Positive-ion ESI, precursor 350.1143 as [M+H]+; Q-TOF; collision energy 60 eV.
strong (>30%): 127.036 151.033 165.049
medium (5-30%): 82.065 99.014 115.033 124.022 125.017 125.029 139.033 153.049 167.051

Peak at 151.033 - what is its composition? C7H7N2S+. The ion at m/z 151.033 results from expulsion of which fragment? C10H11F2NO. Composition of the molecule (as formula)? C17H17F2N3OS. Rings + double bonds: 10. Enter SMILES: Cc1cn2c(CN(C)C(=O)Cc3c(F)cccc3F)c(C)nc2s1. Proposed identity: 2-(2,6-difluorophenyl)-N-({2,6-dimethylimidazo[2,1-b][1,3]thiazol-5-yl}methyl)-N-methylacetamide.
